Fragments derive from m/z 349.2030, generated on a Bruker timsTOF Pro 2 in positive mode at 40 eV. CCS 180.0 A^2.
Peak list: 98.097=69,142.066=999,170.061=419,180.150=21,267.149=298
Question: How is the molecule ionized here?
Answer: [M+H]+
Question: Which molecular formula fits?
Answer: C21H24N4O
Question: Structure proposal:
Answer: Cc1cnn(CC2CCCCN2C(=O)Cc2cccc3cccnc23)c1
Question: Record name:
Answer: 1-{2-[(4-methyl-1H-pyrazol-1-yl)methyl]piperidin-1-yl}-2-(quinolin-8-yl)ethan-1-one
